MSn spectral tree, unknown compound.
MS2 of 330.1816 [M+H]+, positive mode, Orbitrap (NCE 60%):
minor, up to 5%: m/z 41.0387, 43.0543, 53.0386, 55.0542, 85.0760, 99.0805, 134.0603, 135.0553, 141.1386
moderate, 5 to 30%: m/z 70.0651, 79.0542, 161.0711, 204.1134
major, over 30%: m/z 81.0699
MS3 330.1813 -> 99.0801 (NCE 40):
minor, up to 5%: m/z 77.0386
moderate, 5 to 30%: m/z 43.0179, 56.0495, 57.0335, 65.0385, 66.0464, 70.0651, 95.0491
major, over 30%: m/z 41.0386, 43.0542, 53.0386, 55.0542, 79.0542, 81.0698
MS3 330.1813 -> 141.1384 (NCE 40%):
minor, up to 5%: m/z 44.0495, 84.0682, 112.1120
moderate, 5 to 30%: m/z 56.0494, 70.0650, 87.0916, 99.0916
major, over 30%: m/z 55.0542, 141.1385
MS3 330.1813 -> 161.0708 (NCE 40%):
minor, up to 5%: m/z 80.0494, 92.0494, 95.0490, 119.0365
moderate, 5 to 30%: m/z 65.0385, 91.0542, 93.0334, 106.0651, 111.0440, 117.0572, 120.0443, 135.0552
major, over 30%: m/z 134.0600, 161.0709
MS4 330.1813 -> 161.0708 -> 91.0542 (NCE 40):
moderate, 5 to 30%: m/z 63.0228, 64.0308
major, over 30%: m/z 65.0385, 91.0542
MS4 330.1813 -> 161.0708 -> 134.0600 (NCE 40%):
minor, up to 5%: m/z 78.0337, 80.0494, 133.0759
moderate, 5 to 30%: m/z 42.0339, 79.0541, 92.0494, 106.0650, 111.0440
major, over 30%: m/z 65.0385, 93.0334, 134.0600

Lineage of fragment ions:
C18H24N3O3+ -(C12H13N3O2)-> C6H11O+
C18H24N3O3+ -(C10H7NO3)-> C8H17N2+
C18H24N3O3+ -(C9H15NO2)-> C9H9N2O+ -(C2H2N2O)-> C7H7+
C18H24N3O3+ -(C9H15NO2)-> C9H9N2O+ -(CHN)-> C8H8NO+
Formula	C18H23N3O3
Smiles	CC1(C)CCC(C(=O)N2CCN(c3nc4ccccc4o3)CC2)O1
